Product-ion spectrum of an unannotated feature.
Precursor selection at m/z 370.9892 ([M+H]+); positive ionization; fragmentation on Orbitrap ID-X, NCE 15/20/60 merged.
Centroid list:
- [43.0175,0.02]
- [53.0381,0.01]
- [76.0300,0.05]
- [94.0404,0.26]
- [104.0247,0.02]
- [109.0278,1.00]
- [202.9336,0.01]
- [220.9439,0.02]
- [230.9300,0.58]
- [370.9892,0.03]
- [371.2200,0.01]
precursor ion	C13H12IN2O3+
fragments	230.9300 C7H4IO+; 109.0278 C6H5O2+
formula	C13H11IN2O3
smiles	Cc1occc1C(=O)NNC(=O)c1ccccc1I
name	N'-(2-iodobenzoyl)-2-methyl-3-furohydrazide
